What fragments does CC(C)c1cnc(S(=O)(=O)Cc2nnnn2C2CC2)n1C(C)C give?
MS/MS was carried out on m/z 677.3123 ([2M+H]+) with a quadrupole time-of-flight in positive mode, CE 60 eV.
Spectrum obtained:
- 153.1405	100
- 116.0159	40
- 111.0914	30
- 123.0921	30
- 134.0709	24
- 96.0826	22
Ion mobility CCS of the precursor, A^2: 241.3
